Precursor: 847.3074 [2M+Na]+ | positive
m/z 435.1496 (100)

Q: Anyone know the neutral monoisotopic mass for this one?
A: 412.1598
Q: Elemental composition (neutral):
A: C23H22F2N2O3
Q: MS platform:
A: Bruker timsTOF Pro 2
Q: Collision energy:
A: stepped 20/40/60 eV
Q: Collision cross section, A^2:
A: 270.1
